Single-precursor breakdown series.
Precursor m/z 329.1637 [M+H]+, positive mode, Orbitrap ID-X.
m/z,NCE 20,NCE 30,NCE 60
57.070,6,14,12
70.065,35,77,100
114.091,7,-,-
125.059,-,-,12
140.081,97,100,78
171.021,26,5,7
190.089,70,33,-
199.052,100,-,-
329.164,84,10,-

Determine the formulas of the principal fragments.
190.089 C8H16NO2S+, 70.065 C4H8N+, 57.070 C4H9+
Predicted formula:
C14H24N4O3S
Output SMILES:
CCCCS(=O)(=O)N1CCC(Oc2ccc(N(C)C)nn2)C1
